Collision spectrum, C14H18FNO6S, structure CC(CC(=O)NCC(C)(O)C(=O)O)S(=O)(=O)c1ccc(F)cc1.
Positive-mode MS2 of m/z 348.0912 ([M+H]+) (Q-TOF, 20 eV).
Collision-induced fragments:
>30%: 142.997 229.034 [C10H10FO3S+] 302.086 [C13H17FNO4S+]
5-30%: 120.066 [C4H10NO3+] 142.087 [C7H12NO2+] 170.082 188.093 [C8H14NO4+] 348.092 [C14H19FNO6S+]
Collision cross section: 175.1
